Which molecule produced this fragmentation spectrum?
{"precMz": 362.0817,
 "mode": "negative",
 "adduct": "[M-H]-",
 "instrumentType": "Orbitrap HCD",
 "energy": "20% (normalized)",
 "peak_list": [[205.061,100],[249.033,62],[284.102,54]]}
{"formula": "C16H17N3O5S", "name": "cefadroxil", "smiles": "CC1=C(C(=O)O)N2C(=O)C(NC(=O)C(N)c3ccc(O)cc3)C2SC1"}
